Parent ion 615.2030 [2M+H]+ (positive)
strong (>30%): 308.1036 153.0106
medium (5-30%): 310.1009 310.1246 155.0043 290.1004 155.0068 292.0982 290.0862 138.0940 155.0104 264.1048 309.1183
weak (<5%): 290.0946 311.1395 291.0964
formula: C16H18ClNO3
smiles: Cc1cc(Cl)ccc1C(=O)N1CCC2(CC1)CC2C(=O)O
instrument: Bruker timsTOF Pro 2
collision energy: 40 eV
